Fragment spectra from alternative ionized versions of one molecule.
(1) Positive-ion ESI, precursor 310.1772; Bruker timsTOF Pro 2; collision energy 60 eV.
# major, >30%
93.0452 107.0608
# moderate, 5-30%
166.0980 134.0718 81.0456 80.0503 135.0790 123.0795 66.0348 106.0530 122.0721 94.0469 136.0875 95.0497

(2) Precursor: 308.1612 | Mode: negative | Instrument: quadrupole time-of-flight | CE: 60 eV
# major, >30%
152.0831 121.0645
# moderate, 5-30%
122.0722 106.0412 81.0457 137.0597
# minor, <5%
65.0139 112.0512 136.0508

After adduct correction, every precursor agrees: 309.1699 from 310.1772 as [M+H]+, 309.1685 from 308.1612 as [M-H]-.
{"formula": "C15H23N3O4", "fragments": "from the [M+H]+ precursor, 166.0980 C8H12N3O+, 134.0718 C7H8N3+, 107.0608 C6H7N2+, 93.0452 C5H5N2+, 80.0503 C5H6N+", "smiles": "COCc1nc(C)cc(NCC(C(=O)O)C2CCOCC2)n1", "name": "3-{[2-(methoxymethyl)-6-methylpyrimidin-4-yl]amino}-2-(oxan-4-yl)propanoic acid"}
